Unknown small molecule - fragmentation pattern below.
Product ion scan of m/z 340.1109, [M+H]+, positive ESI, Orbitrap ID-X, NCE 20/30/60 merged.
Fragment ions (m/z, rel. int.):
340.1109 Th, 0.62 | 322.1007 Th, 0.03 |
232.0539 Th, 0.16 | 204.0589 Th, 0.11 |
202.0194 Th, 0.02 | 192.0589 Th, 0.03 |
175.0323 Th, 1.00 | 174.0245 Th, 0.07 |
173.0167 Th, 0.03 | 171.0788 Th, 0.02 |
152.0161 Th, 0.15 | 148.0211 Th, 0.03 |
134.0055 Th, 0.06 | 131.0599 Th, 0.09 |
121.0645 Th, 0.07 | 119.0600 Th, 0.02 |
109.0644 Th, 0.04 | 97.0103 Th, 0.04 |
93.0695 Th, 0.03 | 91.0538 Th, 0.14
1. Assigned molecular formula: C18H17N3O2S
2. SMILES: Cc1ccccc1OCC(=O)NCc1nccnc1-c1ccsc1
